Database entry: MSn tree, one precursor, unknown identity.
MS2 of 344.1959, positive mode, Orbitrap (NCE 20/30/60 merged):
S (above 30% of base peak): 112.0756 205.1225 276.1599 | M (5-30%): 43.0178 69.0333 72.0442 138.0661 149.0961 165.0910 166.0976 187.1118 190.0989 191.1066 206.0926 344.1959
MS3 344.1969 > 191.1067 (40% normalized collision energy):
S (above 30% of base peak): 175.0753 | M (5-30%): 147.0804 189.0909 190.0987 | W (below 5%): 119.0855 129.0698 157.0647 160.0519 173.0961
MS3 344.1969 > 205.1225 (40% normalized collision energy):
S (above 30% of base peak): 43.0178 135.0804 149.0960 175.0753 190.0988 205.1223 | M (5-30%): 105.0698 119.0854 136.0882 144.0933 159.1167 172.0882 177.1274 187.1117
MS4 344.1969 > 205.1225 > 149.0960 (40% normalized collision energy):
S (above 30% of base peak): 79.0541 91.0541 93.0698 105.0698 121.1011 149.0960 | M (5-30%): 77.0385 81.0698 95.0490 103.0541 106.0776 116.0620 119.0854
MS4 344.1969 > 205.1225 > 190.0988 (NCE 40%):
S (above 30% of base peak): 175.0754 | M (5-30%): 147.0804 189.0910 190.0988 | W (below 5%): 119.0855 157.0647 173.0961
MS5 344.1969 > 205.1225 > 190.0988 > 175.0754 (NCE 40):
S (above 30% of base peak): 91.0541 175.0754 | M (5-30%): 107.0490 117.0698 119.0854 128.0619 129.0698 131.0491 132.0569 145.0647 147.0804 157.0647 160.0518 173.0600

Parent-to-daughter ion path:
C19H26N3O3+ -(C7H11N3O)-> C12H15O2+
C19H26N3O3+ -(C6H9N3O)-> C13H17O2+ -(C3H4O)-> C10H13O+
C19H26N3O3+ -(C6H9N3O)-> C13H17O2+ -(CH3)-> C12H14O2+ -(CH3)-> C11H11O2+
adduct	[M+H]+
formula	C19H25N3O3
smiles	Cc1c(C)c2c(c(C)c1O)CCC(C)(C(=O)NCCn1cccn1)O2
